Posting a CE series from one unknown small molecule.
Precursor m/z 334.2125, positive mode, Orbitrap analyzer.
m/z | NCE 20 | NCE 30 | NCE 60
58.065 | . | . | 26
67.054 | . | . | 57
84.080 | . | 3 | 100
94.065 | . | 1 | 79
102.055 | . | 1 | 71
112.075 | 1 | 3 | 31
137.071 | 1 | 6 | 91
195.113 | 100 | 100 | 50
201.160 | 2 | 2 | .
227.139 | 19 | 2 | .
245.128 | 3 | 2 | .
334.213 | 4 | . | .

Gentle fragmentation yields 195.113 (C10H15N2O2+) as the main ion, while stronger fragmentation makes 84.080 (C5H10N+) the main ion.
{"adduct": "[M+H]+", "fragments": "227.139 C11H19N2O3+, 195.113 C10H15N2O2+, 137.071 C7H9N2O+, 112.075 C6H10NO+, 102.055 C4H8NO2+, 94.065 C6H8N+, 84.080 C5H10N+, 67.054 C5H7+", "formula": "C18H27N3O3", "smiles": "COCC(C)NC(=O)C1CCCN(C(=O)Nc2cccc(C)c2)C1"}
